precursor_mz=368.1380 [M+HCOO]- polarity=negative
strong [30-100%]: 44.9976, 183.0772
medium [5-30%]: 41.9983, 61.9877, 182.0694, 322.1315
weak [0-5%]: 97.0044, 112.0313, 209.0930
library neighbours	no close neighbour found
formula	C14H18FN5O3
precursor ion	C15H19FN5O5-
rdbe	8
groups	lactam, urea, piperazine, pyrimidine, aryl fluoride
smiles	O=C(NC1CCOCC1)N1CCN(c2ncc(F)cn2)C(=O)C1
instrument	Orbitrap ID-X, MSn scans merged into one pseudo-MS2
collision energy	NCE 15/20/40/60 merged
